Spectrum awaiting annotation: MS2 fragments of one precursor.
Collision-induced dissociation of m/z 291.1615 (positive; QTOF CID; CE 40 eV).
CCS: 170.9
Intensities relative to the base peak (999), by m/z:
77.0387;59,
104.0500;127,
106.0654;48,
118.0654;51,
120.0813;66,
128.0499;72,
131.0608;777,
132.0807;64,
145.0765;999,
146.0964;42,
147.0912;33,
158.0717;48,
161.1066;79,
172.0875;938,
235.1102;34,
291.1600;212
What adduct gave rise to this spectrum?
[M+H]+
Monoisotopic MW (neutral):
290.1531
Elemental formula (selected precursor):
C18H19N4+
Major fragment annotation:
172.0875 C10H10N3+; 161.1066 C10H13N2+; 145.0765 C9H9N2+; 131.0608 C8H7N2+; 104.0500 C7H6N+
The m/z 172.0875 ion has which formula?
C10H10N3+
Neutral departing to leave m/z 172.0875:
C8H9N
Peaks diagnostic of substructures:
77.0387 = phenyl
Which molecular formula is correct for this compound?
C18H18N4
Double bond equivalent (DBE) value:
12
What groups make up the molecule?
aniline nitrogen; benzene ring; piperazine; pyrimidine
Structure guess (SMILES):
c1ccc(N2CCN(c3ncnc4ccccc34)CC2)cc1
